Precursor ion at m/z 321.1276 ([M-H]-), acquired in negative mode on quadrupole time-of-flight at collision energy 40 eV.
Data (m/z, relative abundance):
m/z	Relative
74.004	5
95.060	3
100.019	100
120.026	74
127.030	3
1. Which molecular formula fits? C17H15FN6
2. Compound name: 4-({[6-(3,5-dimethyl-1H-pyrazol-1-yl)pyrazin-2-yl]amino}methyl)-3-fluorobenzonitrile
3. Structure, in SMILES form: Cc1cc(C)n(-c2cncc(NCc3ccc(C#N)cc3F)n2)n1
